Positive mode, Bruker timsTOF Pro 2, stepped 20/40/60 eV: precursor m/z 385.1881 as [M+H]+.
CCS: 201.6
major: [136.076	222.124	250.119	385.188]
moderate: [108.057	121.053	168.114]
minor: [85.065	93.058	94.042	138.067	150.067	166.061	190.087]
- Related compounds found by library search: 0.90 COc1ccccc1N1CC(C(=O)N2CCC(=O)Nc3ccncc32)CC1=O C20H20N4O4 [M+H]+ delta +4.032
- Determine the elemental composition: C20H24N4O4
- Annotated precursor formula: C20H25N4O4+
- Does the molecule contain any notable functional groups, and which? amide; lactam; methoxy; benzene ring; pyrazole
- Give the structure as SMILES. COc1ccc(N2CC(C(=O)Nc3cnn(CC4CCCO4)c3)CC2=O)cc1
